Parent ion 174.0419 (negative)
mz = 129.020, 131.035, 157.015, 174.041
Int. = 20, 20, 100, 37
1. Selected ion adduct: [M-H]-
2. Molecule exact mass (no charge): 175.0494
3. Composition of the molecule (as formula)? C7H5N5O
4. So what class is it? Organoheterocyclic compounds > Pyrrolopyrimidines
5. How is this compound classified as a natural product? Alkaloids / Pseudoalkaloids
6. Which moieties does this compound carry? nitrile; pyrimidine
7. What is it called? 2-AMINO-4-OXO-4,7-DIHYDRO-3H-PYRROLO[2,3-D]PYRIMIDINE-5-CARBONITRILE
8. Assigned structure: N#Cc1c[nH]c2[nH]c(N)nc(=O)c12
9. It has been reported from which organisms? Streptomyces qinglanensis, Escherichia coli
10. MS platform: Orbitrap ID-X
11. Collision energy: 30% (normalized)
